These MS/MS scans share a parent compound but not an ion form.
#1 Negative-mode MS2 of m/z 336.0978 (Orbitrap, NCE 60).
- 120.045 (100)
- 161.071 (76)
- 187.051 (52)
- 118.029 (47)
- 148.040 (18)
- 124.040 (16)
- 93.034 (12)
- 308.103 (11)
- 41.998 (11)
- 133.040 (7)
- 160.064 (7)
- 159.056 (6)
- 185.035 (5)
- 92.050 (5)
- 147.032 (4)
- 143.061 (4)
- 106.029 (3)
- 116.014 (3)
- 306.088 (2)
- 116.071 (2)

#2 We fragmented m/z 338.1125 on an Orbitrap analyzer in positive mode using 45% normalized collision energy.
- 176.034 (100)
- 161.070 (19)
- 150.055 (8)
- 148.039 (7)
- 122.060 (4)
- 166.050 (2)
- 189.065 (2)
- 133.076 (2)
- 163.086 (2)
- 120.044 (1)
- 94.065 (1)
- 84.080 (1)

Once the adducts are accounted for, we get 337.1051 from 336.0978 as [M-H]-, 337.1052 from 338.1125 as [M+H]+.
Q: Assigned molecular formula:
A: C18H15N3O4
Q: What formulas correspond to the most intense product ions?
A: from the [M-H]- precursor, 187.051 C10H7N2O2-, 161.071 C9H9N2O-, 148.040 C8H6NO2-, 120.045 C7H6NO-, 118.029 C7H4NO-
Q: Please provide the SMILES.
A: O=C1CCc2cc(NC(=O)c3ccc4c(c3)OCC(=O)N4)ccc2N1
